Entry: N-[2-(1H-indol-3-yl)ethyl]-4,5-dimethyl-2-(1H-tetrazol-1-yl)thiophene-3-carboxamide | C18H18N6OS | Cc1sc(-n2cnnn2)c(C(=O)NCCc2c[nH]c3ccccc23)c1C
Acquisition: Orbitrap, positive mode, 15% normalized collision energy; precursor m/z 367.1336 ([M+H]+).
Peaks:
below 5%: 208.054	269.075	295.090 [C17H15N2OS+]	322.101
5-30%: 154.032 [C7H8NOS+]	159.092 [C10H11N2+]	161.107 [C10H13N2+]	196.054
above 30% of base peak: 144.081 [C10H10N+]	179.028
